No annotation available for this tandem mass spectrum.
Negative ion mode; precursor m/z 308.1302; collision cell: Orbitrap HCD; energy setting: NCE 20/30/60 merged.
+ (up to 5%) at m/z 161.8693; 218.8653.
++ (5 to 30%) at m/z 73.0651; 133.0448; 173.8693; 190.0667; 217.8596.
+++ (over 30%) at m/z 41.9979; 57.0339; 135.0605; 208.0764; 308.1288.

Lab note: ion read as [M-H]-, so M = 308.1302 + 1.0073 = 309.1375 Da.
5 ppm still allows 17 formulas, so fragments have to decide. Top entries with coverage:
C16H20FNO4 -0.5 ppm, 90%
C9H20FN7O2S -2.7 ppm, 84%
C10H21FN5O3P +2.8 ppm, 85%
C9H17F2N7O3 +4.5 ppm, 85%
Note: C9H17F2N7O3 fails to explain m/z 133.0448, but C16H20FNO4 accounts for it as C9H6F-.
C16H20FNO4 (-0.5 ppm, RDBE 7) gives the best fit to the product ions.
My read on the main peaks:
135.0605 C9H8F-, loss of C7H11NO4
133.0448 C9H6F-, loss of C7H13NO4
73.0651 C4H9O-, loss of C12H10FNO3
57.0339 C3H5O-, loss of C13H14FNO3
41.9979 CNO-, loss of C15H19FO3; cyanate
Portions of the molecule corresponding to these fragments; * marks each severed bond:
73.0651 *OC(C)(C)C
How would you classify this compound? Phenylpyrrolidines
The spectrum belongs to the C16H20FNO4 compound CC(C)(C)OC(=O)N1CC(C(=O)O)C(c2cccc(F)c2)C1.
